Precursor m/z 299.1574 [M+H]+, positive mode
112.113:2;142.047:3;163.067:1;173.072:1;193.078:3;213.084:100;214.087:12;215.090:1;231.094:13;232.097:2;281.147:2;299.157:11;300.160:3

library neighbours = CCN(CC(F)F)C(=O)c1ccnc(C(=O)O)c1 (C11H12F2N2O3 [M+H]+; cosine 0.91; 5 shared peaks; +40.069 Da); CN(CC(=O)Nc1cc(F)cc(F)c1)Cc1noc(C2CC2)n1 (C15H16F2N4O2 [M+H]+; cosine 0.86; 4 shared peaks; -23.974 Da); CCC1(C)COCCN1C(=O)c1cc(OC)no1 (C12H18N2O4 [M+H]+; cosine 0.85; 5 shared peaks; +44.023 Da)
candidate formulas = C17H24ClFO (+0.5 ppm), C15H20F2N2O2 (+2.8 ppm), C10H21ClF2N6 (+5.7 ppm), C12H27ClN2O2S (+6.5 ppm), C10H23FN4O3S (+8.8 ppm); 25 CHNOPSFCl formulas within 10 ppm
formula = C15H20F2N2O2
groups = amide; pyridine; morpholine
smiles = CCC1(C)COCCN1C(=O)C(F)(F)c1ncccc1C
instrument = Bruker timsTOF Pro 2
collision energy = 20 eV
ccs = 163.5
